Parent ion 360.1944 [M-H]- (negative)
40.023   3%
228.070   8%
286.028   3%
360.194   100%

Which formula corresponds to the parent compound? C20H23N7
Structure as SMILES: Cc1nc(C2CCCN(c3nc(-c4cccnc4)nc4c3CCC4)C2)n[nH]1
Instrument: Orbitrap ID-X
Which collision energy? NCE 20
